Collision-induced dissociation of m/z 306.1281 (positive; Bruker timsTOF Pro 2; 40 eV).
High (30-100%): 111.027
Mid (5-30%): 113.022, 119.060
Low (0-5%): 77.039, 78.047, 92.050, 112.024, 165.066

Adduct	[M+H]+
Formula	C15H19N3O2S
Smiles	Cc1ccc(CN(C)C(=O)c2c[nH]nc2C2CCOC2)s1
